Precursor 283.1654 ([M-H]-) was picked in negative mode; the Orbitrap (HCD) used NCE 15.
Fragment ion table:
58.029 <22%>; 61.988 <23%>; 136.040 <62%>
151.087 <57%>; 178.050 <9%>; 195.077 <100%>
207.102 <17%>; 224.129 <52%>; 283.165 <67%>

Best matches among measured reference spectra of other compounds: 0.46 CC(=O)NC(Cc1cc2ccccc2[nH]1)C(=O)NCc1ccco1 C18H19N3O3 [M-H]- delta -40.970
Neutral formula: C14H24N2O4
Main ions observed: 224.129 C12H18NO3-, 195.077 C9H11N2O3-, 151.087 C8H11N2O-, 136.040 C7H6NO2-, 58.029 C2H4NO-
Which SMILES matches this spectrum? C1C(C(=O)O)=CC(OC(CC)CC)C(NC(C)=O)C1N
Identity: Oseltamivir acid
